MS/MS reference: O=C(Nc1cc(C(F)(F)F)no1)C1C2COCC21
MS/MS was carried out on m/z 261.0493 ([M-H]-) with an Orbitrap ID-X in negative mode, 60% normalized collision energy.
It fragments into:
41.9981:52 65.9980:91 68.9953:38 72.9927:58 78.0344:49 102.9996:10 106.0294:36 108.0450:100 136.0399:28 150.0041:33 151.0120:15 166.0505:12
